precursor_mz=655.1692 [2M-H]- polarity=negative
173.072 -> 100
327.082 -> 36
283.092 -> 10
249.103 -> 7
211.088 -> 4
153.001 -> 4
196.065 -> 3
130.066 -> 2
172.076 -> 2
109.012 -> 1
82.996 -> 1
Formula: C17H16N2O3S
Fragments: 283.092 C16H15N2OS-, 211.088 C13H11N2O-, 173.072 C10H9N2O-, 153.001 C7H5O2S-
Smiles: Cn1cc(C(=O)NC(CC(=O)O)c2cccs2)c2ccccc21
Instrument: Bruker timsTOF Pro 2
Collision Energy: 60 eV
Ccs: 240.4
